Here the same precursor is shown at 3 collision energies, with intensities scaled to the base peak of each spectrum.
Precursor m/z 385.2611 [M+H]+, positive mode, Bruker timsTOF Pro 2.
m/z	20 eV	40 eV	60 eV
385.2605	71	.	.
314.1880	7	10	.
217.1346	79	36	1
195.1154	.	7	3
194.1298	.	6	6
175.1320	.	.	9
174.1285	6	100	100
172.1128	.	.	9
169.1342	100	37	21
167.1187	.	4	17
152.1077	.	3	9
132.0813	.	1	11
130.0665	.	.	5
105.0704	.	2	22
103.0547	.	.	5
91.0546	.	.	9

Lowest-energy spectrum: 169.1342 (C9H17N2O+) on top. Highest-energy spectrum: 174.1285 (C12H16N+) on top.
Question: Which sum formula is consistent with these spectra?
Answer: C22H32N4O2
Question: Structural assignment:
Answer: C1CN(C)C(=O)C12CCN(C(=O)NC(CN1CCCC1)c1ccccc1)CC2
